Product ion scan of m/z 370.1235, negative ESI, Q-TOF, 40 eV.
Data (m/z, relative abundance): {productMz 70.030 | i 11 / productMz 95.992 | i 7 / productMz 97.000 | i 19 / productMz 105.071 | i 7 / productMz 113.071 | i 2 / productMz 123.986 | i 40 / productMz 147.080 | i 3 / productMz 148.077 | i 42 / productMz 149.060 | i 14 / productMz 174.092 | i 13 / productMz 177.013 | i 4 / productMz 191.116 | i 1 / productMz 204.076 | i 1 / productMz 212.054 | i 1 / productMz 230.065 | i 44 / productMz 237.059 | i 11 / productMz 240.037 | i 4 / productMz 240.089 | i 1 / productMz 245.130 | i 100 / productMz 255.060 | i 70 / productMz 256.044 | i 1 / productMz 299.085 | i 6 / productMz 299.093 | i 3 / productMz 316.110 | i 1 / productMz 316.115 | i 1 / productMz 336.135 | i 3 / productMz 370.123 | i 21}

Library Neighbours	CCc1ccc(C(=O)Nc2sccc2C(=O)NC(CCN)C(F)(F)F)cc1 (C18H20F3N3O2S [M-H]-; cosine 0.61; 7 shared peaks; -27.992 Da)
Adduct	[M-H]-
Formula	C19H21N3O3S
Fragments	255.060 C14H11N2OS-, 230.065 C13H12NOS-, 148.077 C9H10NO-
Groups	amide, lactam, benzene ring, thiophene
Smiles	C(=O)(Nc1sccc1C(=O)N1CCNC(=O)CC1)c1ccc(CC)cc1
